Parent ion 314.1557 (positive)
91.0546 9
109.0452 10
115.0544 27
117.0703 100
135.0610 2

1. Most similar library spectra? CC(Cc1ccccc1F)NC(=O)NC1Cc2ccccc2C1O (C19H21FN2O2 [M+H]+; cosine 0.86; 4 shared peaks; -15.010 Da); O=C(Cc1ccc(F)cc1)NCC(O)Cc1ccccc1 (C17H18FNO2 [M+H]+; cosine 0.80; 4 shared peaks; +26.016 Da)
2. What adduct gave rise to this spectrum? [M+H]+
3. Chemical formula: C19H20FNO2
4. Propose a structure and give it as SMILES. O=C(NC(CO)Cc1ccc(F)cc1)C1(c2ccccc2)CC1
5. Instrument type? Bruker timsTOF Pro 2
6. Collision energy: 40 eV
7. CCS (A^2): 169.6
